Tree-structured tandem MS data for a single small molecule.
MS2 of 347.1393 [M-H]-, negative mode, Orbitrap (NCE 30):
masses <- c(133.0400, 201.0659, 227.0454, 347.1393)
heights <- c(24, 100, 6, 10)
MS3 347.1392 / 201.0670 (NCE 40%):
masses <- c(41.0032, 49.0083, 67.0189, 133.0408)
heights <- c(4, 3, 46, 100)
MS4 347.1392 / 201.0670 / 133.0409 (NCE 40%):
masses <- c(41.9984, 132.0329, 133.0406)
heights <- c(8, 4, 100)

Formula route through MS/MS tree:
C21H19N2O3-, minus C10H10O gives C11H9N2O2-, minus C4H4O gives C7H5N2O-
FORMULA: C21H20N2O3
SMILES: CCC(C(=O)Nc1ccccc1NC(=O)c1ccco1)c1ccccc1
NAME: N-{2-[(2-phenylbutanoyl)amino]phenyl}-2-furamide
